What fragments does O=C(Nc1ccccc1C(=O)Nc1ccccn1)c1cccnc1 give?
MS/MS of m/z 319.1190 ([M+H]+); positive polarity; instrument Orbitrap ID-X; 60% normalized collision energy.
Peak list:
Tall:
95.0601 106.0285 146.0234 225.0660
Medium:
78.0335 96.0441 198.0549 206.0713
